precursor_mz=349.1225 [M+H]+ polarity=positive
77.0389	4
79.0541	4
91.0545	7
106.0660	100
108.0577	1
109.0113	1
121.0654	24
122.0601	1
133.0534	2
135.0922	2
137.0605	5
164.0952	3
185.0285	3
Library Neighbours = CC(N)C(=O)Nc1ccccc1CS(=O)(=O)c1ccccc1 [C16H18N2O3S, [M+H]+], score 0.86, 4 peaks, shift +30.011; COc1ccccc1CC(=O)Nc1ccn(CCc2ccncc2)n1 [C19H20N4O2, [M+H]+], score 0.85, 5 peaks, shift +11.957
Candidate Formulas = C15H25O5PS (-2.3 ppm), C17H20N2O4S (+2.4 ppm), C12H18ClF5N4 (+3.5 ppm), C12H27Cl2N2O3P (+4.6 ppm), C18H21O5P (+7.4 ppm); 94 CHNOPSFCl formulas within 10 ppm
Formula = C17H20N2O4S
Smiles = CNC(=O)Cc1ccc(NS(=O)(=O)c2ccc(OC)cc2C)cc1
Instrument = Bruker timsTOF Pro 2
Collision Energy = 40 eV
Ccs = 191.9
